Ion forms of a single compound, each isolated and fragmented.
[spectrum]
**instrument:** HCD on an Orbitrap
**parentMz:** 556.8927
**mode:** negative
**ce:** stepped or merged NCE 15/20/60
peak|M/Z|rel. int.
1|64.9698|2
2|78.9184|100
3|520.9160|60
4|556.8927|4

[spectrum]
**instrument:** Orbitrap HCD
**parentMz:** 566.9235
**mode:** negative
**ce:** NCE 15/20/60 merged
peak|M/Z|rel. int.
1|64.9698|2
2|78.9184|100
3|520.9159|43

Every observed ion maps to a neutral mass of 521.9233 from 556.8927 as [M+Cl]-, 521.9253 from 566.9235 as [M+HCOO]-.
{"formula": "C20H16Br2N2O3S", "fragments": "from the [M+HCOO]- precursor, 520.9159 C20H15Br2N2O3S-, 78.9184 Br-", "class": "Benzene and substituted derivatives / Anilides", "smiles": "O=C(Nc1ccc(Br)cc1)c1ccc(Br)c(S(=O)(=O)NCc2ccccc2)c1", "name": "RS-1"}
